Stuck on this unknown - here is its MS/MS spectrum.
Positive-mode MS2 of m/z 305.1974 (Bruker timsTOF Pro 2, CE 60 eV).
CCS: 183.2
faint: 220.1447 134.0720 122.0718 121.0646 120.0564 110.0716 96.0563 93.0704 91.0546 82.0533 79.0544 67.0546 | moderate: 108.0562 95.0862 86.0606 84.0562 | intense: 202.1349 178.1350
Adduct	[M+H]+
Neutral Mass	304.1899
Formula	C16H24N4O2
Groups	amide, secondary amine, morpholine, pyrazole
Smiles	N(C(=O)CC1COCCN1)c1cc(C2CC3CCC2C3)[nH]n1
